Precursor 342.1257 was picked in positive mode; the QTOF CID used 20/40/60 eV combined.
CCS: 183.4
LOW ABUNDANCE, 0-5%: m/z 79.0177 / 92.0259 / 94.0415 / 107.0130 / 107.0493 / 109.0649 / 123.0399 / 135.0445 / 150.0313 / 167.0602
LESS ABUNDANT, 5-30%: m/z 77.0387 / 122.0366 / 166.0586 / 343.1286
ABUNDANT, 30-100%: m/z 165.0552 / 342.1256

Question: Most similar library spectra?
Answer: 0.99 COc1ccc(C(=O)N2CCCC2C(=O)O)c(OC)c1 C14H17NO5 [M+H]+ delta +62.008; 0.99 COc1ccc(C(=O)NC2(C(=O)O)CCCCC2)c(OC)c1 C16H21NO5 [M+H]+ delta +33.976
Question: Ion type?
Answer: [M+H]+
Question: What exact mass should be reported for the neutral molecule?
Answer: 341.1176
Question: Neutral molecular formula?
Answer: C18H16FN3O3
Question: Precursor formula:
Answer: C18H17FN3O3+
Question: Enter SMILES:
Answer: COc1ccc(C(=O)Nc2cnn(-c3ccccc3F)c2)c(OC)c1
